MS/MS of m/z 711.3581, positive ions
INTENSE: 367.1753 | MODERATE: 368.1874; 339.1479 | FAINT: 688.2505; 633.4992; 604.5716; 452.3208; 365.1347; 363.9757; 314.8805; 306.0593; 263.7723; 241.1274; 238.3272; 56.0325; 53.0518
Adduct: [2M+Na]+
Formula: C18H24N4O3
Smiles: CCOc1nc2cc(C(=O)NC3C(=O)NCC3(CC)CC)ccc2[nH]1
Instrument: Bruker timsTOF Pro 2
Collision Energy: stepped 20/40/60 eV
Ccs: 273.2
